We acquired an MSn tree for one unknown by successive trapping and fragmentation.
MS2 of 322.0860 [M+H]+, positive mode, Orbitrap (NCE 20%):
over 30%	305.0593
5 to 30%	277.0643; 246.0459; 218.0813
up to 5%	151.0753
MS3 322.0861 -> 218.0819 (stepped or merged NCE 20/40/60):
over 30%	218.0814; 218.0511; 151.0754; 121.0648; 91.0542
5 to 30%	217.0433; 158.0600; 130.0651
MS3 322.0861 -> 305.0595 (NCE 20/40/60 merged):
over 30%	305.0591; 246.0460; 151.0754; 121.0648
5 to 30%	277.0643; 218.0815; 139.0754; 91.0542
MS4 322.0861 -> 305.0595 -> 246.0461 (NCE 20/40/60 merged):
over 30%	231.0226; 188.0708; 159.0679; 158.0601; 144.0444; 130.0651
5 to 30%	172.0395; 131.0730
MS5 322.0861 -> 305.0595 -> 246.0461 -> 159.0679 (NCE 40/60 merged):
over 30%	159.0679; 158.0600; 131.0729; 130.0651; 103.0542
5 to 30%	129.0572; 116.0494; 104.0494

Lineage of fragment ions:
C14H16N3O4S+ -(H3N)-> C14H13N2O4S+ -(C2H3O2)-> C12H10N2O2S+
- Formula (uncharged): C14H15N3O4S
- What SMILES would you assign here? COc1ccc(OC)cc1-c1cc(=O)[nH]c(=S)n1CC(N)=O
